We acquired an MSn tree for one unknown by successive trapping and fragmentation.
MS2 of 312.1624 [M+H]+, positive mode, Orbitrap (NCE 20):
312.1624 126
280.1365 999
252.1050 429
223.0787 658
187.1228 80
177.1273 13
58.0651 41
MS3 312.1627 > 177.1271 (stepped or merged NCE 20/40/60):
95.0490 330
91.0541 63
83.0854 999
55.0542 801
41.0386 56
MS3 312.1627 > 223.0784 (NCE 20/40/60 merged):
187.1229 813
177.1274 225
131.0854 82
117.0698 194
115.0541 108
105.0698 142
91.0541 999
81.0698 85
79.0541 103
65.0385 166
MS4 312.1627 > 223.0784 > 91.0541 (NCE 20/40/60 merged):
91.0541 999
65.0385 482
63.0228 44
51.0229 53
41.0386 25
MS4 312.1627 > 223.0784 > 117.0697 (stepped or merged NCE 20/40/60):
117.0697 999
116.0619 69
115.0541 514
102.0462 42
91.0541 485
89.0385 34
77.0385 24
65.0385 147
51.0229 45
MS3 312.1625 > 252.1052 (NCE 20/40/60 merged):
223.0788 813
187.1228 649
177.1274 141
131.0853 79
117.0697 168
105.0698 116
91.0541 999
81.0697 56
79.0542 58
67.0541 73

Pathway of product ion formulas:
C16H26NO3S+ -(C4H11NO)-> C12H15O2S+ -(C5H8O2S)-> C7H7+
C16H26NO3S+ -(C4H11NO)-> C12H15O2S+ -(C3H6O2S)-> C9H9+
C16H26NO3S+ -(C3H8O)-> C13H18NO2S+
What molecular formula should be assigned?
C16H25NO3S
SMILES:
COCCCNS(=O)(=O)c1ccc(C2CCCCC2)cc1
